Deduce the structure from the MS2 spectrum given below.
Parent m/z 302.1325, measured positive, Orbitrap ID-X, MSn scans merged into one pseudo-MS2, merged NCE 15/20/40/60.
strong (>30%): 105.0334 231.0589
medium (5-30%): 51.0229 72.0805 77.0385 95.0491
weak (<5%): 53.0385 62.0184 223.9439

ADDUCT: [M+H]+
NEUTRAL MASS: 301.1249
PRECURSOR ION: C16H20N3OS+
FRAGMENTS: 231.0589 C12H11N2OS+; 105.0334 C7H5O+; 77.0385 C6H5+; 72.0805 C4H10N+; 51.0229 C4H3+
NEUTRAL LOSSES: C4H9N (pyrrolidine) to 231.0589
DIAGNOSTIC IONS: 105.0334 = benzoyl, 77.0385 = phenyl
FORMULA: C16H19N3OS
RDBE: 9
GROUPS: amide, tertiary amine, benzene ring, pyrrolidine, thiazole
SMILES: Cc1nc(NC(=O)c2ccccc2)sc1CN1CCCC1
